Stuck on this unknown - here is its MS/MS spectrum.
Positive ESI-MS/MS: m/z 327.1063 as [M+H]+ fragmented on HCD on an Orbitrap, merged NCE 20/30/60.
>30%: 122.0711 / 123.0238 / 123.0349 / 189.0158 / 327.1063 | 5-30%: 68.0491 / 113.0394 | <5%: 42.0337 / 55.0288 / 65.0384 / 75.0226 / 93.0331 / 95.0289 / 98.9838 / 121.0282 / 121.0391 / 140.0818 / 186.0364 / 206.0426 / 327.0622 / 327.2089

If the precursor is [M+H]+, then M = 327.1063 - 1.0073 = 326.0990 Da.
formula_candidates=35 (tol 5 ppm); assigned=C14H13F3N4O2; error=-0.1 ppm; rdbe=9
Fragment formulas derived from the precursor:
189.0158 C8H4F3O2+, loss of C6H10N4
123.0238 C7H4FO+, loss of C7H10F2N4O
122.0711 C6H8N3+, loss of C8H6F3NO2
68.0491 C4H6N+, loss of C10H8F3N3O2
Which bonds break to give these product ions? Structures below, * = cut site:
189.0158 *C(=O)c1ccccc1OC(F)(F)F
122.0711 *C1CCCn2ncnc21
Pretty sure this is O=C(NC1CCCn2ncnc21)c1ccccc1OC(F)(F)F - formula checks out as C14H13F3N4O2.
